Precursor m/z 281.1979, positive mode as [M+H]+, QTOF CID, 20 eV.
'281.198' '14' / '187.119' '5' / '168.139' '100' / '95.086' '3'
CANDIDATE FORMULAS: C11H25FN4O3 (-1.6 ppm), C14H24N4O2 (+2.5 ppm), C13H29ClN2O2 (-4.0 ppm), C11H28N4O2S (-9.5 ppm); 7 CHNOPSFCl formulas within 10 ppm
FORMULA: C14H24N4O2
FRAGMENTS: 187.119 C7H15N4O2+, 168.139 C10H18NO+, 95.086 C7H11+
SMILES: CN(C)c1noc(CN(CCO)C2CC3CCC2C3)n1
